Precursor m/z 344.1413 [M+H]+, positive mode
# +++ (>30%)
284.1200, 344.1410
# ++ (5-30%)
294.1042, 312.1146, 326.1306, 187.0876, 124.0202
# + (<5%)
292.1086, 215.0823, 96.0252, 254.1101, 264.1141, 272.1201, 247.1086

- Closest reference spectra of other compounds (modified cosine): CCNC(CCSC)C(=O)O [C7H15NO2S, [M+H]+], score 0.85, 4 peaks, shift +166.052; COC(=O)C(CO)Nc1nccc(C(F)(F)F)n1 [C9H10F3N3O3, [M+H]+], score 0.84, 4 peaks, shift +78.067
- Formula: C18H18FN3O3
- Peak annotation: 326.1306 C18H17FN3O2+, 312.1146 C17H15FN3O2+, 294.1042 C17H13FN3O+, 284.1200 C16H15FN3O+, 124.0202 C6H3FNO+
- What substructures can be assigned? amide, methoxy, benzene ring, pyridine, aryl fluoride
- SMILES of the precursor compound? COCC(=O)N1CCCc2ccc(NC(=O)c3ncccc3F)cc21
- Known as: 3-fluoro-N-[1-(2-methoxyacetyl)-1,2,3,4-tetrahydroquinolin-7-yl]pyridine-2-carboxamide
- Which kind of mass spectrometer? Bruker timsTOF Pro 2
- Collision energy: 20 eV
- CCS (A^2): 179.2
